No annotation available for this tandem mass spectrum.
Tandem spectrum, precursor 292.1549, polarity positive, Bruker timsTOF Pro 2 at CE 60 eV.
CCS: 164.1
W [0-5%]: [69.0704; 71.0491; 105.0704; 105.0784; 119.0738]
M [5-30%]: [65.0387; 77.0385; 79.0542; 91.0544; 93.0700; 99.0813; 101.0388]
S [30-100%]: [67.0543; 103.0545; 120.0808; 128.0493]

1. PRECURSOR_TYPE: [M+H]+
2. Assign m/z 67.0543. C5H7+
3. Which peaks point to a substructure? 120.0808 = phenylalanine immonium, 91.0544 = benzyl/tropylium, 77.0385 = phenyl
4. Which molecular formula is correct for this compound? C16H21NO4
5. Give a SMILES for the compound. COCC1(C(=O)NC(Cc2ccccc2)C(=O)O)CCC1
